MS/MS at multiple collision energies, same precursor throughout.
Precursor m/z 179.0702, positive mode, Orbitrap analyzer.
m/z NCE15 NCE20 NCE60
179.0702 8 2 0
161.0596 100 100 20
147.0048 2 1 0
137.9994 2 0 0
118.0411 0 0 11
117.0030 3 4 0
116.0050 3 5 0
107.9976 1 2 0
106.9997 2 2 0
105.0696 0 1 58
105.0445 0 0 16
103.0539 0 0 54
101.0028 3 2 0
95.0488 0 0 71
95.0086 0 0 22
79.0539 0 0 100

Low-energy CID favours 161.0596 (C10H9O2+), whereas high-energy CID favours 79.0539 (C6H7+).
- What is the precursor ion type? [M+H]+
- Assigned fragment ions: 161.0596 C10H9O2+, 118.0411 C8H6O+, 105.0696 C8H9+, 103.0539 C8H7+, 79.0539 C6H7+
- State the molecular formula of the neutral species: C10H10O3
- What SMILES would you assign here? Cc1cc2c(c(C(=O)O)c1)OCC2
